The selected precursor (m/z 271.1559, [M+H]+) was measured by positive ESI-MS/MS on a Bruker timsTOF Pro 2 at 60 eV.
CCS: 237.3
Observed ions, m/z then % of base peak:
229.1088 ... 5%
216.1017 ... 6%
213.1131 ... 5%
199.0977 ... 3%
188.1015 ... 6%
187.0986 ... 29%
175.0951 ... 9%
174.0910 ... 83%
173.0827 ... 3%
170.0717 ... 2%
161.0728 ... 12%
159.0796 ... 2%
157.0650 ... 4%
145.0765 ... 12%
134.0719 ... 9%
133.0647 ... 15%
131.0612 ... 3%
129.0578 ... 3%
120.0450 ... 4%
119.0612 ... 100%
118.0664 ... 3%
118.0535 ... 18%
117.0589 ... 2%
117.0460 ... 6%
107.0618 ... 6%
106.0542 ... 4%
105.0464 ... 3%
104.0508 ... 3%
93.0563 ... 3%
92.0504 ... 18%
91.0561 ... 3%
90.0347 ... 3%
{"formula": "C15H18N4O", "smiles": "CC(=O)Nc1cccc(-c2nnc3n2CCCCC3)c1"}
